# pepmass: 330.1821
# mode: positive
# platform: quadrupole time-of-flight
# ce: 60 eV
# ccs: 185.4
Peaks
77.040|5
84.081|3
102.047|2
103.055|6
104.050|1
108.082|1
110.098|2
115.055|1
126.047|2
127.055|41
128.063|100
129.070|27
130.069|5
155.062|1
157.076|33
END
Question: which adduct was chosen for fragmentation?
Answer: [M+H]+
Question: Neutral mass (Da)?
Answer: 329.1739
Question: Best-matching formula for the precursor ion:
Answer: C18H24N3O3+
Question: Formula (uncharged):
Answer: C18H23N3O3
Question: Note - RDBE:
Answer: 9
Question: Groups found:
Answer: carboxylic acid, tertiary amine, benzene ring, morpholine, pyrazole
Question: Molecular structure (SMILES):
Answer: CC1(C)CN(Cc2cc(-c3ccccc3)n[nH]2)CC(CC(=O)O)O1
